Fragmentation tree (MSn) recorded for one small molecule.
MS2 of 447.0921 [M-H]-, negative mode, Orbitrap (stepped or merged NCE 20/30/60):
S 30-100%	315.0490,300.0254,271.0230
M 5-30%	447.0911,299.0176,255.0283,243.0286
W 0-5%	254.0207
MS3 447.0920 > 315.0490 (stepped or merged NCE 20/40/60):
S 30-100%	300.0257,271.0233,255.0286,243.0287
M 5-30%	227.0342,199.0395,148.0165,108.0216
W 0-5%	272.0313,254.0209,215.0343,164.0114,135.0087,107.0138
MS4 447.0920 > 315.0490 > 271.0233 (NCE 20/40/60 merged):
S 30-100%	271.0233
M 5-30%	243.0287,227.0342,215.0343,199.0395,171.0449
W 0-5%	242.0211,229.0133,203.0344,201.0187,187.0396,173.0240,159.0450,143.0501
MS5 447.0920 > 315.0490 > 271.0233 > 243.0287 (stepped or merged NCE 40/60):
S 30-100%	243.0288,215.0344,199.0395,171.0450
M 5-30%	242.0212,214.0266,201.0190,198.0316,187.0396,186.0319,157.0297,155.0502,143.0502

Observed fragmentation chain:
C21H19O11- -(C5H8O4)-> C16H11O7- -(C2H4O)-> C14H7O6- -(CO)-> C13H7O5-
{"formula": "C21H20O11", "class": "Flavonoids / Flavonoid glycosides", "np_class": "Shikimates and Phenylpropanoids / Flavonoids", "smiles": "COc1c(-c2ccc(O)c(OC3OCC(O)C(O)C3O)c2)oc2cc(O)cc(O)c2c1=O", "name": "Quercetin 3-methyl ether 3'-xyloside", "reported_from": "Nymphaea alba, Dacrycarpus dacrydioides"}
